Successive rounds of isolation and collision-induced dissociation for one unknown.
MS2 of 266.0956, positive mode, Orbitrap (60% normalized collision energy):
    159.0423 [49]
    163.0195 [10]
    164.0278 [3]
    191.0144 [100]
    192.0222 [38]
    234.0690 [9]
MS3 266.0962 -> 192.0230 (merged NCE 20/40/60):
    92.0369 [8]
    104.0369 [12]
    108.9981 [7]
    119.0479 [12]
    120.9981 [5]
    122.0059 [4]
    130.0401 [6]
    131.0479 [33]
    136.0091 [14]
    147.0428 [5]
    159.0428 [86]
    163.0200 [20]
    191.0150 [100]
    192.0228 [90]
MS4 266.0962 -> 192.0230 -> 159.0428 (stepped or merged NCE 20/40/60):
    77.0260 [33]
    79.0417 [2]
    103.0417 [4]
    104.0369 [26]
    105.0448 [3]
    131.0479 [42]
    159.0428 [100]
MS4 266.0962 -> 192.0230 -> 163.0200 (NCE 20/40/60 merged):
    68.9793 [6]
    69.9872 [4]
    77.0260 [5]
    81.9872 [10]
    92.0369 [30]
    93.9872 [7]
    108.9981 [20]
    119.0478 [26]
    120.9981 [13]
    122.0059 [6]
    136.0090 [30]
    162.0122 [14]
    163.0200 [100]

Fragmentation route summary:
C12H16N3O2S+ -(C4H10O)-> C8H6N3OS+ -(HS)-> C8H5N3O+
C12H16N3O2S+ -(C4H10O)-> C8H6N3OS+ -(CHO)-> C7H5N3S+
1. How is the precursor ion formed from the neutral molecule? [M+H]+
2. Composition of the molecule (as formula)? C12H15N3O2S
3. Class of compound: Organoheterocyclic compounds > Benzimidazoles > 2-benzimidazolylcarbamic acid esters
4. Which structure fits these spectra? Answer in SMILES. CCCSc1ccc2nc(NC(=O)OC)[nH]c2c1
5. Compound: albendazole
